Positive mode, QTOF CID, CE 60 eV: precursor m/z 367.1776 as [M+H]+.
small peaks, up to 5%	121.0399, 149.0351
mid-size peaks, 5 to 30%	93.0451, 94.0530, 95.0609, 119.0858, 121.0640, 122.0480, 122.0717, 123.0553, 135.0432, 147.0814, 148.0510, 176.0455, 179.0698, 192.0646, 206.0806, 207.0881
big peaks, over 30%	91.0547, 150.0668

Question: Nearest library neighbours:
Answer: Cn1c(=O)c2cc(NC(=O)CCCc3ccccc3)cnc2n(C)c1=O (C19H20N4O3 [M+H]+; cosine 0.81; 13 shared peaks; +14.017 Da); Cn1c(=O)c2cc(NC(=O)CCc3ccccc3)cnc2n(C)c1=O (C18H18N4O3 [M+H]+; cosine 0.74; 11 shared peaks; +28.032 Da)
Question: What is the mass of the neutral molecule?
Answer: 366.1692
Question: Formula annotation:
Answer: C20H22N4O3
Question: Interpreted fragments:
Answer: 207.0881 C9H11N4O2+, 176.0455 C8H6N3O2+, 150.0668 C7H8N3O+, 148.0510 C7H6N3O+, 147.0814 C10H11O+, 121.0640 C8H9O+, 119.0858 C9H11+, 91.0547 C7H7+
Question: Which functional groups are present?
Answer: amide; benzene ring; pyridine; pyrimidine
Question: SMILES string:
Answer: CCCC(C(=O)Nc1cnc2c(c1)c(=O)n(C)c(=O)n2C)c1ccccc1
Question: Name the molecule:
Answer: N-{1,3-dimethyl-2,4-dioxo-1H,2H,3H,4H-pyrido[2,3-d]pyrimidin-6-yl}-2-phenylpentanamide
